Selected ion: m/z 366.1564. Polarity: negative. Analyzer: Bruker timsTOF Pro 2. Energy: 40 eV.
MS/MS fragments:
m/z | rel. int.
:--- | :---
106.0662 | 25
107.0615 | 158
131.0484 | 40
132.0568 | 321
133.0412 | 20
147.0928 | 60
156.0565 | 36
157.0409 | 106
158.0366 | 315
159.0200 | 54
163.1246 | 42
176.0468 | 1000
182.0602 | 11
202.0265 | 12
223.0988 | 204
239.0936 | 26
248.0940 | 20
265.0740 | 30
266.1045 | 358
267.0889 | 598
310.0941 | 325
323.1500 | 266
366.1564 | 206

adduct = [M-H]-
formula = C19H21N5O3
smiles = CC(C)(C)n1nc(C(=O)Nc2ccc(-c3noc(=O)[nH]3)cc2)cc1C1CC1
